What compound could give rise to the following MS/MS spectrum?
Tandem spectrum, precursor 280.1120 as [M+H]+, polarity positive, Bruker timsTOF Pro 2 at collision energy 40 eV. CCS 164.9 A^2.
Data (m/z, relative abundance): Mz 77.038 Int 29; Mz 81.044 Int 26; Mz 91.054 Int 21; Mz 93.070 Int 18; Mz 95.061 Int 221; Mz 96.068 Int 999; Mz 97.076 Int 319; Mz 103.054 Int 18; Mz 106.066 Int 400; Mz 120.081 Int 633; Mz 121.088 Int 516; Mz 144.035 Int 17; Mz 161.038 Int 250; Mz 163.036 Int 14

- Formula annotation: C13H17N3O2S
- Structure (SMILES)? Cc1ccc(NS(=O)(=O)c2c(C)n[nH]c2C)c(C)c1
